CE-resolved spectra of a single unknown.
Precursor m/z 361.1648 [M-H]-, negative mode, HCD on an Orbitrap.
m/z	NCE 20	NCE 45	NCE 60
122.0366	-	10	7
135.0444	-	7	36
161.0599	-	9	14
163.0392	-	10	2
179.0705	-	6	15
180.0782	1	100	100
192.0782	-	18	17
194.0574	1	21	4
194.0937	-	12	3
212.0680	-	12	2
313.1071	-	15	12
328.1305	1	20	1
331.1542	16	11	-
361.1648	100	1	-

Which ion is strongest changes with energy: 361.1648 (C20H25O6-) at the low end, 180.0782 (C10H12O3-) at the high end.
1. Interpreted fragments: 331.1542 C19H23O5-, 328.1305 C19H20O5-, 313.1071 C18H17O5-, 194.0937 C11H14O3-, 192.0782 C11H12O3-, 180.0782 C10H12O3-, 179.0705 C10H11O3-, 161.0599 C10H9O2-
2. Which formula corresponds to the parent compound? C20H26O6
3. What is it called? Tetrahydrodehydrodiconiferyl alcohol
4. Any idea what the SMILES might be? COc1cc(CC(CO)c2cc(CCCO)cc(OC)c2O)ccc1O
